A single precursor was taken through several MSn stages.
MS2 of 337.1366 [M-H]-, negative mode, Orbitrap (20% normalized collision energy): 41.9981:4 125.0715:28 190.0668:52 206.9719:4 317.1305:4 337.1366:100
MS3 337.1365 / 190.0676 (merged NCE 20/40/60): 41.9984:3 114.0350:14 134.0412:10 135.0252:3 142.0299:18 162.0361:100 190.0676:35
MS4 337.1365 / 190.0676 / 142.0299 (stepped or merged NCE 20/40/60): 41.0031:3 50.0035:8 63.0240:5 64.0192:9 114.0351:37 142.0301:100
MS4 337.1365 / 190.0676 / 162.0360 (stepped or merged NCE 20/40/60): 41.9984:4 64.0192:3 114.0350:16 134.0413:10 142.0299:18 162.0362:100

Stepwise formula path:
C17H19F2N2O3-, minus C6H10FNO2 gives C11H9FNO-, minus C2H5F gives C9H4NO-
C17H19F2N2O3-, minus C6H10FNO2 gives C11H9FNO-, minus C2H4 gives C9H5FNO-
FORMULA: C17H20F2N2O3
SMILES: NC(=O)C1(O)CCN(C(=O)C2(c3ccc(F)cc3F)CCC2)CC1
